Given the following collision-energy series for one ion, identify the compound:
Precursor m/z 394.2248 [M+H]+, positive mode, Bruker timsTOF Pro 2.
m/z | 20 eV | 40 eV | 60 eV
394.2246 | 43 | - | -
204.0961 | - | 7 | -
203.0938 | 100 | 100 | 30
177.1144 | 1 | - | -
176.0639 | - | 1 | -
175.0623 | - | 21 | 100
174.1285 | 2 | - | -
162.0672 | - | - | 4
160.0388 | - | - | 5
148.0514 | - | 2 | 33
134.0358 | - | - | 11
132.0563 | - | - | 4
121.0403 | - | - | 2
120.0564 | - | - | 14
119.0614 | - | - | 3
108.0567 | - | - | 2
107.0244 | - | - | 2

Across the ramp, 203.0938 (C10H11N4O+) is the base peak at the low end and 175.0623 (C8H7N4O+) at the high end.
1. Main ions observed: 203.0938 C10H11N4O+; 175.0623 C8H7N4O+; 148.0514 C7H6N3O+; 134.0358 C6H4N3O+; 120.0564 C6H6N3+
2. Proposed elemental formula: C22H27N5O2
3. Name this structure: [(3R,4R)-1-{1-ethyl-1'-methyl-1H,1'H-[3,4'-bipyrazole]-4-carbonyl}-4-phenylpiperidin-3-yl]methanol
4. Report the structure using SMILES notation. CCn1cc(C(=O)N2CCC(c3ccccc3)C(CO)C2)c(-c2cnn(C)c2)n1
